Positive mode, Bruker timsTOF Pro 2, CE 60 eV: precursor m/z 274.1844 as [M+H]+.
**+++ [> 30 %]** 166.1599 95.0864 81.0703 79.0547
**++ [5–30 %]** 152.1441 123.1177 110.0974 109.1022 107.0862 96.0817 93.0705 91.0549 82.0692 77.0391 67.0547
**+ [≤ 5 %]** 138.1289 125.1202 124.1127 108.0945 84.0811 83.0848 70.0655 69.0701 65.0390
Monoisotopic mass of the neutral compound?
273.1763
Fragment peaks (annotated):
166.1599 C11H20N+, 95.0864 C7H11+, 81.0703 C6H9+
Give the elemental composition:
C14H27NO2S
Ring/double-bond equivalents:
2
Please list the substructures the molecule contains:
tertiary amine; pyrrolidine
2D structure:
CCS(=O)(=O)CCN1CCC2(CCC(C)CC2)C1
